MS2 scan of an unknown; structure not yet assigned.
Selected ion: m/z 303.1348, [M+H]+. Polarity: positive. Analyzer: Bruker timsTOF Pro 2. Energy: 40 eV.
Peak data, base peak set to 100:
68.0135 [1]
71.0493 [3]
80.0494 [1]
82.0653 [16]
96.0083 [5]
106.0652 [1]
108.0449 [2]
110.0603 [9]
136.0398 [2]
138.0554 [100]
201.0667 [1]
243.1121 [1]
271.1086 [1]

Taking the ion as [M+H]+, the neutral mass is 303.1348 - 1.0073 = 302.1275 Da.
Within 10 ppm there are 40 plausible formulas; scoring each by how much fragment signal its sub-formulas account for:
C9H18N8O2S +0.6 ppm, 100%
C16H18N2O4 +2.9 ppm, 100%
C14H15FN6O -5.3 ppm, 100%
C10H19N6O3P +6.3 ppm, 100%
C9H15FN8O3 +8.0 ppm, 100%
Equal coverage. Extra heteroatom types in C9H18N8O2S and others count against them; C16H18N2O4 stands (+2.9 ppm, RDBE 9).
Fragment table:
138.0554 C7H8NO2+, loss of C9H11NO2
110.0603 C6H8NO+, loss of C10H11NO3
96.0083 C4H2NO2+, loss of C12H17NO2
82.0653 C5H8N+, loss of C11H11NO4
Compound: COC(=O)c1cc(NC(=O)c2ncoc2C(C)C)ccc1C; Formula: C16H18N2O4
